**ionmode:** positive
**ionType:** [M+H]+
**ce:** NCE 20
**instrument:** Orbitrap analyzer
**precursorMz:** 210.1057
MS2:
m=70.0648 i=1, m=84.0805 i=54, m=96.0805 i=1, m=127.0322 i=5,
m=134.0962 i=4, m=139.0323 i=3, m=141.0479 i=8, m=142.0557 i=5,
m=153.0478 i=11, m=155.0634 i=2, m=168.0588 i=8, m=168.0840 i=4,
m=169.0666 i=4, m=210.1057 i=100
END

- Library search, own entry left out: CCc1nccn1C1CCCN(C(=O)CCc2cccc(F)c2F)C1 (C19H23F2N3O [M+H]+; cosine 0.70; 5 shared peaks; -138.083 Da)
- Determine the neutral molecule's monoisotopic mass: 209.0987
- Identify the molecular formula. C10H15N3S
- Deduce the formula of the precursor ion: C10H16N3S+
- Product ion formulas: 168.0588 C7H10N3S+, 153.0478 C7H9N2S+, 84.0805 C5H10N+
- The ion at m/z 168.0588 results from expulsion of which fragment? C3H6
- Unsaturation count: 5
- SMILES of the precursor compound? C=CCN1CCc2nc(N)sc2CC1
- Annotated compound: Talipexole
